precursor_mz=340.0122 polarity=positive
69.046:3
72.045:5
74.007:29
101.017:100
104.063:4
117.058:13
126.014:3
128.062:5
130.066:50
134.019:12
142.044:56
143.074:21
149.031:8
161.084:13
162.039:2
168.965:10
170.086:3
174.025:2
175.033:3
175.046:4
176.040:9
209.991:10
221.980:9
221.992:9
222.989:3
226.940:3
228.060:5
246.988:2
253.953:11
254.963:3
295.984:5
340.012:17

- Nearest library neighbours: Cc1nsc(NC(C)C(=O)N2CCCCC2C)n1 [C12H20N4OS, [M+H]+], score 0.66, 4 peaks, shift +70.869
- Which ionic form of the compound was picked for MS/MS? [M+H]+
- Formula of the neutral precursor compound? C13H14BrN3OS
- Count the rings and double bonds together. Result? 8
- Can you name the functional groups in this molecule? benzene ring; morpholine; aryl bromide
- Give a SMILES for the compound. Cc1nsc(N2CCOC(c3cccc(Br)c3)C2)n1
- Name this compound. 2-(3-bromophenyl)-4-(3-methyl-1,2,4-thiadiazol-5-yl)morpholine
- Which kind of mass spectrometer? Bruker timsTOF Pro 2
- Collision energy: 40 eV
- Collision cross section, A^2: 170.3
